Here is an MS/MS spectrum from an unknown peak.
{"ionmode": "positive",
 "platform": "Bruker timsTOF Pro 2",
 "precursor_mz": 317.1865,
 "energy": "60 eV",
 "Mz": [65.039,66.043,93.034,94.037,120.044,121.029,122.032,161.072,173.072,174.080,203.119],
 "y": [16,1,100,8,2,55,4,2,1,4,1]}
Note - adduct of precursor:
[M+H]+
From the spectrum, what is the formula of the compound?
C18H24N2O3
Structural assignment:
O=C1CCCC(CNC(=O)c2cccc(OC3CCCC3)c2)N1
Which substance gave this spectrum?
3-(cyclopentyloxy)-N-{[(2R)-6-oxopiperidin-2-yl]methyl}benzamide
